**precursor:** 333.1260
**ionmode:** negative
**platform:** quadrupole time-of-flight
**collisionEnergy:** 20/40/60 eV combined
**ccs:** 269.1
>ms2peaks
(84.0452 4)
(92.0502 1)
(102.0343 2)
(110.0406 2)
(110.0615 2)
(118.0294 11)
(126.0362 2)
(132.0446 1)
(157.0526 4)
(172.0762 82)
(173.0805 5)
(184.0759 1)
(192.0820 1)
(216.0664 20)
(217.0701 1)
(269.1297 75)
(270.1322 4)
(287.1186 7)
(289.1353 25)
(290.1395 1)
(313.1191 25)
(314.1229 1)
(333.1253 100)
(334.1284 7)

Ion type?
[M-H]-
What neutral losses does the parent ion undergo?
FH (hydrogen fluoride) to 313.1191; CO2 (carbon dioxide) to 289.1353; CH2O2 (formic acid (or H2O + CO)) to 287.1186
Determine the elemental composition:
C17H19FN2O4
Structure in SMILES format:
O=C(O)c1ccc(NC(=O)C2CCCN(C(=O)C3CC3)C2)c(F)c1
